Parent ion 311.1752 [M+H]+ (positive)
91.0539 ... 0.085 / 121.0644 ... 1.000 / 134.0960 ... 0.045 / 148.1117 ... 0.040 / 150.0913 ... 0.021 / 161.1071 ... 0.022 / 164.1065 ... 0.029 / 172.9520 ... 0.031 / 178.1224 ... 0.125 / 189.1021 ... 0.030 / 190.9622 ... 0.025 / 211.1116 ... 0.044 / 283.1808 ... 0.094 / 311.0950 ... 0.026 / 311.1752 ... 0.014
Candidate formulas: C19H22N2O2 (-0.7 ppm), C11H26N4O4S (+1.4 ppm), C14H25F3N2S (-3.6 ppm); 13 CHNOPSFCl formulas within 5 ppm. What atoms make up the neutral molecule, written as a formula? C19H22N2O2. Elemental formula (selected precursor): C19H23N2O2+. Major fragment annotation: 283.1808 C18H23N2O+; 189.1021 C11H13N2O+; 178.1224 C11H16NO+; 148.1117 C10H14N+; 134.0960 C9H12N+; 121.0644 C8H9O+; 91.0539 C7H7+. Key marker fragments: 91.0539 = benzyl/tropylium. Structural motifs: lactam; methoxy; tertiary amine; benzene ring; piperazine. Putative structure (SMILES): COc1cccc(CN2CCN(Cc3ccccc3)C(=O)C2)c1. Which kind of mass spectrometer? Orbitrap ID-X. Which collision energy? NCE 30%.
